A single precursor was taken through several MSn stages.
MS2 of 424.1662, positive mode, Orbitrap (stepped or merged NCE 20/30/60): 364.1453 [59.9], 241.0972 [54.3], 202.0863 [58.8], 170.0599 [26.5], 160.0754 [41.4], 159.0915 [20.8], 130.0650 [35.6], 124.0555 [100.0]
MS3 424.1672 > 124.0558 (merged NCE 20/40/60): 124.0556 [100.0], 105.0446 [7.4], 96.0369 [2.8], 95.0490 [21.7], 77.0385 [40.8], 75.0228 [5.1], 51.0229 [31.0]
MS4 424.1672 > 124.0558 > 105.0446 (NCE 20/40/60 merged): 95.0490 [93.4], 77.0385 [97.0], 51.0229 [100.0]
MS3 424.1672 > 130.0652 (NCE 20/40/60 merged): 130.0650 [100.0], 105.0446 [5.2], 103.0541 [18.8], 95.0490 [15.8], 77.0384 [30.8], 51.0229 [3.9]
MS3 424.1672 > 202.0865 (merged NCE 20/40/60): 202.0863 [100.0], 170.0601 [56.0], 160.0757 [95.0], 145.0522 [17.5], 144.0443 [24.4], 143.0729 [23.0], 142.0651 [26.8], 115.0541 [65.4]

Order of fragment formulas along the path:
C23H23FN3O4+ -(C16H16N2O4)-> C7H7FN+
C23H23FN3O4+ -(C14H15FN2O4)-> C9H8N+
C23H23FN3O4+ -(C11H11FN2O2)-> C12H12NO2+
Selected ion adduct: [M+H]+. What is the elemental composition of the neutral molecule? C23H22FN3O4. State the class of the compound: Organic acids and derivatives > Peptidomimetics > Hybrid peptides. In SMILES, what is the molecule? c1ccc(F)c(N2CC(C(=O)NC(Cc3c[nH]c4ccccc34)C(=O)OC)CC2=O)c1. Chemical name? EiM08-09419.
